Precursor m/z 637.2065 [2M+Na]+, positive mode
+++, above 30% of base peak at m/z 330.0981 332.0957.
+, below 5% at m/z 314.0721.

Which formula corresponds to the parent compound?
C15H18ClN3O2
What's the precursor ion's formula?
C30H36Cl2N6NaO4+
Top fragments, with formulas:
330.0981 C15H18ClN3NaO2+
Instrument:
Bruker timsTOF Pro 2
Collision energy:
20 eV
Collision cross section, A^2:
239.0
